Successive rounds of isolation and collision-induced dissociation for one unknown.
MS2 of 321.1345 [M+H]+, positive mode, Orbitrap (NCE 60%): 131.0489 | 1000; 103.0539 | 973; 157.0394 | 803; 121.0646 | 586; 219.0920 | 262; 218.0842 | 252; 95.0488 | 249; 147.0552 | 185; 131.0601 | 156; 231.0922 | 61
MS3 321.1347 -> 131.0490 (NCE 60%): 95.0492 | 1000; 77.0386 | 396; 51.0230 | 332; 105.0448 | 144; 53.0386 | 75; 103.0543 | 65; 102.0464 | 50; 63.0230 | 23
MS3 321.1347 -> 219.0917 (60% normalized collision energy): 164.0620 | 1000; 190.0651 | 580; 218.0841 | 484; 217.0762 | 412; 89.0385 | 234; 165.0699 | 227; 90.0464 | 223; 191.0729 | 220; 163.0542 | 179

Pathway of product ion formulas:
C18H17N4O2+ -(C9H10N4O)-> C9H7O+
Elemental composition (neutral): C18H16N4O2. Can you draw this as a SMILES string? NC(=O)c1cccc(CCNC(=O)c2ccc3nccnc3c2)c1.
